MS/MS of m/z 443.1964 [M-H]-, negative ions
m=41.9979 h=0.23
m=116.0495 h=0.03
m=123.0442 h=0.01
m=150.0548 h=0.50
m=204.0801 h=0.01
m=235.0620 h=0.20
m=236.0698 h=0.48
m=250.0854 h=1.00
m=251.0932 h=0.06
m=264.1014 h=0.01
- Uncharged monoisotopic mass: 444.2049
- What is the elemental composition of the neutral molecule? C27H28N2O4
- What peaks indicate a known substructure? 41.9979 = cyanate
- What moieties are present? amide; methoxy; benzene ring; indole
- Elucidated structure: CCOc1ccc(C(CNC(=O)c2cccc(OC)c2)c2c[nH]c3ccccc23)cc1OC
- Instrument: Orbitrap ID-X
- Collision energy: 45% (normalized)
